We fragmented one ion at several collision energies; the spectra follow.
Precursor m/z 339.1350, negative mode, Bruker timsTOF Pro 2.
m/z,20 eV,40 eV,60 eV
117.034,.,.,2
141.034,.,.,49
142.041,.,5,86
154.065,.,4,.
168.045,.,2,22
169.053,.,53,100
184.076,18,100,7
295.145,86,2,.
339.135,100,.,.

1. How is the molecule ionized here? [M-H]-
2. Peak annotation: 295.145 C18H19N2O2-; 184.076 C12H10NO-; 168.045 C11H6NO-
3. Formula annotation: C19H20N2O4
4. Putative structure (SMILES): COc1ccc(-c2cncc(C(=O)N3CCC(C)(C(=O)O)C3)c2)cc1
